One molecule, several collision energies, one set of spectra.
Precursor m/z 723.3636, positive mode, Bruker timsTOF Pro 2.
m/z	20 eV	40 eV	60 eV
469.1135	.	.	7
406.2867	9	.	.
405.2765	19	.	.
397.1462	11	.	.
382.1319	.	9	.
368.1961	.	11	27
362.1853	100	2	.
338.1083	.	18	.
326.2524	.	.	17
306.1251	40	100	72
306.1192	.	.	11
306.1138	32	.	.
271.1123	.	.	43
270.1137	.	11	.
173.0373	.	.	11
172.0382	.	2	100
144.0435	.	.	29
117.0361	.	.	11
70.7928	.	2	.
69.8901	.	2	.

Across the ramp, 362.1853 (C22H24N3O2+) is the base peak at the low end and 172.0382 (C10H6NO2+) at the high end.
Adduct: [2M+H]+
Fragments: 362.1853 C22H24N3O2+; 306.1251 C18H16N3O2+; 172.0382 C10H6NO2+; 144.0435 C9H6NO+
Formula: C22H23N3O2
Smiles: C(=O)(c1cc2ccccc2c(=O)[nH]1)N1CCN(C(C)(C)C)c2ccccc21
